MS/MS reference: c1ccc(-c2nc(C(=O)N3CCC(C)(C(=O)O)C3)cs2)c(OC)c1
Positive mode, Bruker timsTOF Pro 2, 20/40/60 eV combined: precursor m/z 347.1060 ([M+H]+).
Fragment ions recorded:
ms2 <- data.frame(MZ = c(347.1071, 218.0282, 190.0331, 175.0096, 236.0383, 301.1013, 146.0611, 91.0553, 203.0044, 137.0062, 133.0531, 119.0505, 104.0504, 116.0503, 163.0219),
  abundance = c(100, 96, 18, 9, 9, 8, 7, 7, 6, 6, 5, 4, 3, 3, 3),
  ion = c("C17H19N2O4S+", "C11H8NO2S+", "C10H8NOS+", "C9H5NOS+", NA, "C16H17N2O2S+", NA, "C7H7+", "C10H5NO2S+", NA, NA, NA, NA, NA, NA))
